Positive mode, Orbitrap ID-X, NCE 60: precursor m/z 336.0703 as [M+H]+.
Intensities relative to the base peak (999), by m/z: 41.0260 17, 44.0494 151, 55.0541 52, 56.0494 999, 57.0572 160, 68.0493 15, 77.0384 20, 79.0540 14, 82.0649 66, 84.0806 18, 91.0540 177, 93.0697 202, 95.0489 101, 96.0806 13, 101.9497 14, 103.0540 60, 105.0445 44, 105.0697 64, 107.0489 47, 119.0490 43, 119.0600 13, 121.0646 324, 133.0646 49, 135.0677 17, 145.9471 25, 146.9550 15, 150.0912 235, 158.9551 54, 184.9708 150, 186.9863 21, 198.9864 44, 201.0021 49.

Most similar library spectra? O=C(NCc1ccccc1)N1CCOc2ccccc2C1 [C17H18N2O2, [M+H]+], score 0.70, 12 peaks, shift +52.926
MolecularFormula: C15H18BrN3O
Top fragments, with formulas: 184.9708 C6H6BrN2+, 150.0912 C9H12NO+, 121.0646 C8H9O+, 93.0697 C7H9+, 91.0540 C7H7+, 57.0572 C3H7N+, 56.0494 C3H6N+, 44.0494 C2H6N+
Neutral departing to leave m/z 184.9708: C9H13NO
Anyone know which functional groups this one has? tertiary amine; benzene ring; pyrazole; aryl bromide
What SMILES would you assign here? Brc1cnn(CC2CN(CCOc3ccccc3)C2)c1
